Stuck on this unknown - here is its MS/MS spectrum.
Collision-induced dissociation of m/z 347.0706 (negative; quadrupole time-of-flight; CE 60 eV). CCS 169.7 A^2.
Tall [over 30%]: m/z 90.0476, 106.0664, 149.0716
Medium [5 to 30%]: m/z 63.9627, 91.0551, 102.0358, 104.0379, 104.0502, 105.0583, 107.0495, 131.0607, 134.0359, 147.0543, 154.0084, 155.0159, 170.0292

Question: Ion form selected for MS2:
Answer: [M-H]-
Question: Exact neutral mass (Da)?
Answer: 348.0780
Question: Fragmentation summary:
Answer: 170.0292 C7H8NO2S-, 149.0716 C8H9N2O-, 106.0664 C7H8N-, 105.0583 C7H7N-, 90.0476 C7H6-
Question: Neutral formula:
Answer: C16H16N2O5S
Question: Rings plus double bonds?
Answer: 10
Question: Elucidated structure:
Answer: Cc1cc(S(=O)(=O)N(C)c2ccc(C(N)=O)cc2)ccc1C(=O)O
